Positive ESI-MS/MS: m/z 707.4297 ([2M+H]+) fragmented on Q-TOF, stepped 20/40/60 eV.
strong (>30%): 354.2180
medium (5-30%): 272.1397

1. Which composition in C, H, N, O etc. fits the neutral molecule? C21H27N3O2
2. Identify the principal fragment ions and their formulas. 354.2180 C21H28N3O2+; 272.1397 C15H18N3O2+
3. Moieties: amide, benzene ring, imidazole
4. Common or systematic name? 2-(cyclohexyloxy)-N-(3-{5H,6H,7H,8H-imidazo[1,2-a]pyridin-2-yl}phenyl)acetamide
5. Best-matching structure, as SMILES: O=C(COC1CCCCC1)Nc1cccc(-c2cn3c(n2)CCCC3)c1
